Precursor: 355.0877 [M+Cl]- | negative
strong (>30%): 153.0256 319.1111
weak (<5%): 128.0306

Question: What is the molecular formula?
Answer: C14H14F2N6O
Question: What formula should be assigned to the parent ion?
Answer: C14H14ClF2N6O-
Question: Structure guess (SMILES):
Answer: Cn1ncc2c(NCCO)nc(Nc3ccc(F)c(F)c3)nc21
Question: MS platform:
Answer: Orbitrap ID-X
Question: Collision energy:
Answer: stepped or merged NCE 15/20/60
